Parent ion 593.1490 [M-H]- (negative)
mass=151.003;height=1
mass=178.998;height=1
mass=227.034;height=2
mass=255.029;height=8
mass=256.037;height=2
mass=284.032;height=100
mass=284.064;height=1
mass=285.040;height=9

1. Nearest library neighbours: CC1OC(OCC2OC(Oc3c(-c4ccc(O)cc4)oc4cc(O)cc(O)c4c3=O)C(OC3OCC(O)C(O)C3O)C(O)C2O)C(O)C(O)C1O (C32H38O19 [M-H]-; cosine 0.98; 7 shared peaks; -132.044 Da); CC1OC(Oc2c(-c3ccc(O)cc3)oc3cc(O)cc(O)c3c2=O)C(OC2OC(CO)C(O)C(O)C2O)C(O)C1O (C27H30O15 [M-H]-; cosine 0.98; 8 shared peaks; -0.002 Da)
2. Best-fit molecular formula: C27H30O15
3. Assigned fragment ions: 285.040 C15H9O6-; 284.032 C15H8O6-; 255.029 C14H7O5-
4. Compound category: Phenylpropanoids and polyketides > Flavonoids > Flavonoid glycosides
5. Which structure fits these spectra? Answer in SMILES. CC1OC(OC2C(Oc3c(-c4ccc(O)cc4)oc4cc(O)cc(O)c4c3=O)OC(CO)C(O)C2O)C(O)C(O)C1O
6. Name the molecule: Kaempferol-3-glucorhamnoside
7. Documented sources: Ginkgo biloba, Clitoria ternatea, among others
8. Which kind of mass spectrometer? Orbitrap ID-X
9. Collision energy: NCE 45
